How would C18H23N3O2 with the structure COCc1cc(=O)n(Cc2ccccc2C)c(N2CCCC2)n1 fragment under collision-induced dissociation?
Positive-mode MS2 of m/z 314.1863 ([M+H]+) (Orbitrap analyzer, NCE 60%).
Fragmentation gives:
{105.070 100.0% <C8H9+> / 178.098 15.5% <C9H12N3O+> / 210.124 12.0% <C10H16N3O2+> / 97.076 11.2% <C5H9N2+> / 70.065 9.1% <C4H8N+> / 79.054 6.8% <C6H7+> / 100.076 4.4% / 103.054 4.3% <C8H7+> / 124.087 3.3% <C6H10N3+> / 150.103 2.3% <C8H12N3+>}
